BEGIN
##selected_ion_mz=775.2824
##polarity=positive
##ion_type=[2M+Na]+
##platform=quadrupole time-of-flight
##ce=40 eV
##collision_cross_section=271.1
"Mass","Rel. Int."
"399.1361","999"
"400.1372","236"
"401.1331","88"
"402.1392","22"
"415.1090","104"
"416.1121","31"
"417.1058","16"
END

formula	C19H24N2O4S
